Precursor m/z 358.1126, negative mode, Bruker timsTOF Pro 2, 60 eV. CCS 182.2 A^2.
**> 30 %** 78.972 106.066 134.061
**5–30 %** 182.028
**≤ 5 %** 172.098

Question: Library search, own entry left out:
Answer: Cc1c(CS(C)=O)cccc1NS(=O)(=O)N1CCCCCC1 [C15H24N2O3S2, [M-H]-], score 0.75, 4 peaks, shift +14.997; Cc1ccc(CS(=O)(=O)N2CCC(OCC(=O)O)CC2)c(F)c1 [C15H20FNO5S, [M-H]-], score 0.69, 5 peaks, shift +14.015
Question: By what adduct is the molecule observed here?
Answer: [M-H]-
Question: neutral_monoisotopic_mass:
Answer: 359.1203
Question: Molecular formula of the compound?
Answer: C16H22FNO5S
Question: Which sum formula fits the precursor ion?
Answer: C16H21FNO5S-
Question: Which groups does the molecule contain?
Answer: carboxylic acid, sulfonamide, benzene ring, aryl fluoride
Question: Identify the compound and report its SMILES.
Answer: c1(F)cc(C)ccc1CS(=O)(=O)NCC(C(=O)O)C1CCOCC1
Question: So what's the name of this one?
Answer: 3-[(2-fluoro-4-methylphenyl)methanesulfonamido]-2-(oxan-4-yl)propanoic acid
